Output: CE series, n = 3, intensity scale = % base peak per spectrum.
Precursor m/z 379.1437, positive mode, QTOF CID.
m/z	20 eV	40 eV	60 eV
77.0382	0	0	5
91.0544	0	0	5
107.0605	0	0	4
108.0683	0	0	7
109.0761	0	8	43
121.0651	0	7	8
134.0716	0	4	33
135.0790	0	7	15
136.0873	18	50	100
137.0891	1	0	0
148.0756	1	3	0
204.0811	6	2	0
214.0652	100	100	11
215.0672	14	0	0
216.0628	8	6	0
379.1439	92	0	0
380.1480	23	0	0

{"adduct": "[M+H]+", "fragments": "136.0873 C7H10N3+, 134.0716 C7H8N3+, 109.0761 C6H9N2+", "formula": "C17H22N4O4S", "smiles": "N(CCc1cccc(O)c1)C(=O)C1c2cnn(C)c2CCN1S(C)(=O)=O"}
